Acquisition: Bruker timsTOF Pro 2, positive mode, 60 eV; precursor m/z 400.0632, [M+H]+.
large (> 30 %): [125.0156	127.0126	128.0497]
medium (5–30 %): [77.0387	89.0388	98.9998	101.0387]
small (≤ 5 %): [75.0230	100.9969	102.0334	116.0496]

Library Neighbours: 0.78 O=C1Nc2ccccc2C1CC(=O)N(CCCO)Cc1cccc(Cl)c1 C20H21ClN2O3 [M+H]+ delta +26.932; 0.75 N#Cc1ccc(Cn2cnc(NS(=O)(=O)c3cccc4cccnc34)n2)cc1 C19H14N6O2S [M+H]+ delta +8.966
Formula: C18H14ClN5O2S
Fragments: 128.0497 C9H6N+, 125.0156 C7H6Cl+, 89.0388 C7H5+
Groups: sulfonamide, benzene ring, pyridine, aryl chloride
Smiles: O=S(=O)(Nc1ncn(Cc2ccc(Cl)cc2)n1)c1cccc2cccnc12
